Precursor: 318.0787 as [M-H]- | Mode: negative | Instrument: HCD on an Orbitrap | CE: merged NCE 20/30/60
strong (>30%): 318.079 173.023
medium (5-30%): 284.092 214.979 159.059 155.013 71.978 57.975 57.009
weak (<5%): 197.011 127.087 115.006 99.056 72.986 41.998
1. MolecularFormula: C11H18ClN5O2S
2. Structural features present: amide, pyrazole, aryl chloride
3. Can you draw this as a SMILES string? CCOCCCNC(=S)NNC(=O)c1nn(C)cc1Cl
